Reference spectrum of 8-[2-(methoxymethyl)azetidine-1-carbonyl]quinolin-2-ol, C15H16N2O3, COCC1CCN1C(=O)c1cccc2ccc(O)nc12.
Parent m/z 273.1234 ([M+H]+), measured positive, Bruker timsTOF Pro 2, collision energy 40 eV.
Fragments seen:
{89.0386, 63}|{116.0499, 494} "C8H6N+"|{144.0451, 168} "C9H6NO+"|{172.0401, 999} "C10H6NO2+"
